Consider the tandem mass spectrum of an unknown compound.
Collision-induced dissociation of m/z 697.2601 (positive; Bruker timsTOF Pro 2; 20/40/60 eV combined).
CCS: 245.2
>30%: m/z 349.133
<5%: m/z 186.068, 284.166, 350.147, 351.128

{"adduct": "[2M+H]+", "formula": "C16H20N4O3S", "name": "7-methyl-4-[5-methyl-2-(4H-1,2,4-triazol-4-yl)benzoyl]-1lambda6,4-thiazepane-1,1-dione", "smiles": "Cc1ccc(-n2cnnc2)c(C(=O)N2CCC(C)S(=O)(=O)CC2)c1"}
